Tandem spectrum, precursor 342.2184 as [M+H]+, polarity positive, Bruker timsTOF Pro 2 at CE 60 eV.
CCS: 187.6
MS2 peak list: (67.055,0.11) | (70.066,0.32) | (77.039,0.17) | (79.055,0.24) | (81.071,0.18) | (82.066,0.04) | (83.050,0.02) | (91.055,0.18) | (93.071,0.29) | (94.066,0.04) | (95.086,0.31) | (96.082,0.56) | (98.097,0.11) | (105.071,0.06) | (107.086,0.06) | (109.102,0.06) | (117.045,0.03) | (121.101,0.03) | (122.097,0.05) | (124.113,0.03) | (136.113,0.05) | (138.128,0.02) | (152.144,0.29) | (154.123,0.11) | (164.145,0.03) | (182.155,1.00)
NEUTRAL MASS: 341.2103
PRECURSOR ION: C20H28N3O2+
FRAGMENTS: 182.155 C11H20NO+, 152.144 C10H18N+, 96.082 C6H10N+, 95.086 C7H11+, 93.071 C7H9+, 91.055 C7H7+, 79.055 C6H7+, 70.066 C4H8N+
DIAGNOSTIC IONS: 77.039 = phenyl
FORMULA: C20H27N3O2
RDBE: 9
GROUPS: amide, tertiary amine, nitrile, benzene ring, piperidine
SMILES: C1CC(C2CCOCC2)CCN1CCC(=O)Nc1ccccc1C#N
